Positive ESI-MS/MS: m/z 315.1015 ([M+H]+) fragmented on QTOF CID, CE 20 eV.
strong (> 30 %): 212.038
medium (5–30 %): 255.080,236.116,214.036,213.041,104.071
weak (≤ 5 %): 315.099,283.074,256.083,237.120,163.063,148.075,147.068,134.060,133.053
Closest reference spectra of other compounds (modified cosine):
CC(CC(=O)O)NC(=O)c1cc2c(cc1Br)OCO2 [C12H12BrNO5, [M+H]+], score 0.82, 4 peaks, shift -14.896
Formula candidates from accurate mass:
C13H18N2O5S (+1.8 ppm), C11H23O6PS (-3.4 ppm), C16H23ClS2 (+4.0 ppm), C12H21F2O3PS (+8.0 ppm), C8H16F2N6O3S (-9.7 ppm); 62 CHNOPSFCl formulas within 10 ppm
Which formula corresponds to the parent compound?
C13H18N2O5S
For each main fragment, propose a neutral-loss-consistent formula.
283.074 C12H15N2O4S+; 255.080 C11H15N2O3S+; 236.116 C12H16N2O3+; 212.038 C9H10NO3S+; 104.071 C4H10NO2+
What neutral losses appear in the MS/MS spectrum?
CH4O (methanol) to 283.074
State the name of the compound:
methyl (2S)-2-[(2-methanesulfonamido-5-methylphenyl)formamido]propanoate
Translate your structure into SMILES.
Cc1ccc(NS(C)(=O)=O)c(C(=O)NC(C)C(=O)OC)c1
